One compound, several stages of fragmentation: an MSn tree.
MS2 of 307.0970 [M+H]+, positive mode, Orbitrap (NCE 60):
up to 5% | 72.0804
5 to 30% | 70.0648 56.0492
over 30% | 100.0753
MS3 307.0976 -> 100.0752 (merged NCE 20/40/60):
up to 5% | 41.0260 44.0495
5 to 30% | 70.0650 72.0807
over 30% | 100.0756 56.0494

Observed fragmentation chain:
C12H15N6O2S+ -(C7H5N5OS)-> C5H10NO+
{"formula": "C12H14N6O2S", "smiles": "Cc1cc(-c2nn3c(CN4CCOCC4)nnc3s2)no1"}
